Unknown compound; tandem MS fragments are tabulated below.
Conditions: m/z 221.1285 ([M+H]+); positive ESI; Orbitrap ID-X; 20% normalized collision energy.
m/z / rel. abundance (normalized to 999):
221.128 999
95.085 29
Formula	C12H16N2O2
Smiles	Cn1cc(C(=O)O)c(C2CC3CCC2C3)n1
